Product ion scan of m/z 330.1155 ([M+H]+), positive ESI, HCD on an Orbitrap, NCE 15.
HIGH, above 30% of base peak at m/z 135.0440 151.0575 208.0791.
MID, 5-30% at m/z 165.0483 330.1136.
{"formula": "C18H19NO3S", "precursor_ion": "C18H20NO3S+", "fragments": "151.0575 C9H11S+, 135.0440 C8H7O2+", "smiles": "COC(=O)c1ccc(C(=O)N(CCc2cccs2)C2CC2)cc1"}
